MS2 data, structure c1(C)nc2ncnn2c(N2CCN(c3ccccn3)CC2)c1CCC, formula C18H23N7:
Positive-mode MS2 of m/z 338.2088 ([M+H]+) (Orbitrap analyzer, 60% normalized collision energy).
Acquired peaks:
mz;Relative
78.0337;2
96.0440;19
105.0443;2
109.0505;20
119.0601;4
121.0756;19
123.0549;2
130.0649;2
131.0601;2
132.0678;10
147.0913;100
181.0493;2
189.1005;6
190.1084;3
206.0966;2
209.0809;2
218.1399;14
